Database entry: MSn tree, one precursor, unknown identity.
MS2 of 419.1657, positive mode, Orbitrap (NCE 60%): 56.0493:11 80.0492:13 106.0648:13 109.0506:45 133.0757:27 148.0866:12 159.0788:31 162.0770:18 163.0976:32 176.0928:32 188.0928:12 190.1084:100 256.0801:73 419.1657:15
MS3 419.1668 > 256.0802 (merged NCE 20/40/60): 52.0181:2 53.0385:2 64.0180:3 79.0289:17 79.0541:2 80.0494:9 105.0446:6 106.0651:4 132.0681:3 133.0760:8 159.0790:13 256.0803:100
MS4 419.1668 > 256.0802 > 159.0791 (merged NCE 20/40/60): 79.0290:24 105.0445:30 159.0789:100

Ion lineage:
C17H18F3N10+ -(C7H9N5)-> C10H9F3N5+
Question: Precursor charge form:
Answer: [M+H]+
Question: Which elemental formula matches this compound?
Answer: C17H17F3N10
Question: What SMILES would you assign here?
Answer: Cc1nc2ncnn2c(N2CCN(c3ccc4nnc(C(F)(F)F)n4n3)CC2)c1C
